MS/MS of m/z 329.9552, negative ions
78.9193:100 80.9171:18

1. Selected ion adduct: [M-H]-
2. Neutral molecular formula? C10H10BrN3O3S
3. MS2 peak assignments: 78.9193 Br-
4. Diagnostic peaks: 78.9193 = bromide
5. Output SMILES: Cc1ccc(Br)cc1S(=O)(=O)Nc1nonc1C
6. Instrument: Bruker timsTOF Pro 2
7. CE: 60 eV
8. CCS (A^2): 159.0
